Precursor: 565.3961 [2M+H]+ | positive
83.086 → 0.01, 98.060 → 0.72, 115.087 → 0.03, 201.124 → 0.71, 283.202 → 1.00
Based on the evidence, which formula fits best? C15H26N2O3
What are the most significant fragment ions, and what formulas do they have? 283.202 C15H27N2O3+; 201.124 C9H17N2O3+; 98.060 C5H8NO+
Structure, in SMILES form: CCC(OC1CCCCC1)C(=O)NC1CC(=O)N(C)C1
Instrument: Bruker timsTOF Pro 2
Energy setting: 20/40/60 eV combined
CCS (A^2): 248.5
